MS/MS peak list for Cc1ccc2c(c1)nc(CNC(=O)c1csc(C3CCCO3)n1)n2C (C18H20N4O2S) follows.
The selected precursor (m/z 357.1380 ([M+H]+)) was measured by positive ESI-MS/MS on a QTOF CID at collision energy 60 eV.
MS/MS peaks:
# MINOR (below 5%)
182.028, 157.077, 147.092, 142.066, 132.081, 130.065, 116.050, 115.055, 79.055, 77.039, 71.050
# INTERMEDIATE (5-30%)
158.084, 144.069, 143.061, 117.058, 106.066, 91.055
# DOMINANT (above 30% of base peak)
159.092
